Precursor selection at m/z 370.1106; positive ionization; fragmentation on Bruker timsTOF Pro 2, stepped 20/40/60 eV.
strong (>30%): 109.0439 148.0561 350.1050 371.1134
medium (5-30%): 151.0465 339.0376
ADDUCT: [M+Na]+
NEUTRAL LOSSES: FH (hydrogen fluoride) to 350.1050
FORMULA: C18H19ClFN3O
GROUPS: amide; benzene ring; piperidine; pyrimidine; aryl chloride
SMILES: O=C(CCc1ncccn1)N1CCC(F)(c2ccccc2Cl)CC1
